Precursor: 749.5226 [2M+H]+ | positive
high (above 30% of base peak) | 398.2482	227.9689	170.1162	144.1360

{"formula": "C22H34N2O3", "smiles": "Cc1ccccc1C1(CNC(=O)N2CCC(OCC(C)C)C2)CCOCC1", "instrument": "Bruker timsTOF Pro 2", "collision_energy": "60 eV", "ccs": "273.6"}
